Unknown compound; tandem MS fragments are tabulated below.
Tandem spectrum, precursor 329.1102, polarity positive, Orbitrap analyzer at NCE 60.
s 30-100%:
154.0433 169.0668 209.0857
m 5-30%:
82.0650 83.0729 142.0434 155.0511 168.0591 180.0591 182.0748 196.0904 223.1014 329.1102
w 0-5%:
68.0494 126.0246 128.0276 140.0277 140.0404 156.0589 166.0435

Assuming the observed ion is [M+H]+, M is 329.1102 - 1.0073 = 328.1029 Da.
5 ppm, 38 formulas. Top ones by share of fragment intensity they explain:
C11H14F2N8S -0.3 ppm, 100%
C13H20N4O2S2 +0.5 ppm, 100%
C12H22ClFN2O3S +1.7 ppm, 99%
C8H15F3N8OS -3.8 ppm, 100%
Both C13H20N4O2S2 and C11H14F2N8S annotate the same product ions, yet the formula is C13H20N4O2S2 (+0.5 ppm, RDBE 6).
Top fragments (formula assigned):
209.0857 C9H13N4S+, loss of C4H8O2S
196.0904 C9H14N3S+, loss of C4H7NO2S
182.0748 C8H12N3S+, loss of C5H9NO2S
180.0591 C8H10N3S+, loss of C5H11NO2S
169.0668 C7H11N3S+, loss of C6H10NO2S
168.0591 C7H10N3S+, loss of C6H11NO2S
154.0433 C6H8N3S+, loss of C7H13NO2S
Fragment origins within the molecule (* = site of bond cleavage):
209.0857 *Sc1nccc(N2CCCN(*)CC2)n1
Formula C13H20N4O2S2 - structure CSc1nccc(N2CCCN(S(=O)(=O)C3CC3)CC2)n1.
